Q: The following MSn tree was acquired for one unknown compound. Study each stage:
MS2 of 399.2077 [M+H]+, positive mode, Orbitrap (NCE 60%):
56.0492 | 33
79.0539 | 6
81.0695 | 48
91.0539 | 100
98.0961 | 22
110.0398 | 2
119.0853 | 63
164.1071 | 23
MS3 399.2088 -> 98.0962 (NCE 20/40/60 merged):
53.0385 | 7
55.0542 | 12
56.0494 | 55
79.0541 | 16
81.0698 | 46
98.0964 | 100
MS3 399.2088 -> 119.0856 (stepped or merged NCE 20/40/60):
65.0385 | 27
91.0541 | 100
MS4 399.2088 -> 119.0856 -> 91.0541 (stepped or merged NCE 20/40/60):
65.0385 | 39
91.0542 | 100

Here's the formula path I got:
C23H28FN2O3+ -(C17H16FNO3)-> C6H12N+
C23H28FN2O3+ -(C14H17FN2O3)-> C9H11+ -(C2H4)-> C7H7+
FORMULA	C23H27FN2O3
SMILES	CCC(C(=O)NC1CCCC(OC(=O)Nc2ccc(F)cc2)C1)c1ccccc1
